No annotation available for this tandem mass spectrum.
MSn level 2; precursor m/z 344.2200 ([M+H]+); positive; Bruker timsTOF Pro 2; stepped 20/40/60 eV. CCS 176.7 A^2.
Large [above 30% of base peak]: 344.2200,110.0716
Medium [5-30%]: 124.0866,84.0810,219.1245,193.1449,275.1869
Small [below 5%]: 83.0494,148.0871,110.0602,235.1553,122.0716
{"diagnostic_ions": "84.0810 = tetrahydropyridinium (piperidine type)", "formula": "C17H25N7O", "rdbe": "9", "smiles": "CC(C)C(C(=O)N1CCC(N(C)c2cccnn2)CC1)n1cncn1"}
